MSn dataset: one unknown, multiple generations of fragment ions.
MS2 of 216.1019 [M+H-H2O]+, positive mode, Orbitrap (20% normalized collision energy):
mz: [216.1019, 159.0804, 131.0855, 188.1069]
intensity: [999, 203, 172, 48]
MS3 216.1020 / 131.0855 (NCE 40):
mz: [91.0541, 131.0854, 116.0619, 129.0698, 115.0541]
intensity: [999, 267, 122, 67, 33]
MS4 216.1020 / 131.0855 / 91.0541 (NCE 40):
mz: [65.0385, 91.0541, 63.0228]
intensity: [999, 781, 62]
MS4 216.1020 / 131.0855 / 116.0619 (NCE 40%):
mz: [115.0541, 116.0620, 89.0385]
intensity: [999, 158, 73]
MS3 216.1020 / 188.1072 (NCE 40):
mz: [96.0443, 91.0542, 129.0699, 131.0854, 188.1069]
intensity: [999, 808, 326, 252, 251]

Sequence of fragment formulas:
C13H14NO2+, minus C3H3NO2 gives C10H11+, minus C3H4 gives C7H7+
C13H14NO2+, minus C3H3NO2 gives C10H11+, minus CH3 gives C9H8+
C13H14NO2+, minus CO gives C12H14NO+
Question: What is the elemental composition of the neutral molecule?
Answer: C13H15NO3
Question: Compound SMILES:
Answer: CN1CCC(Cc2ccccc2)(C(=O)O)C1=O
Question: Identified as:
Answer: 3-benzyl-1-methyl-2-oxopyrrolidine-3-carboxylic acid
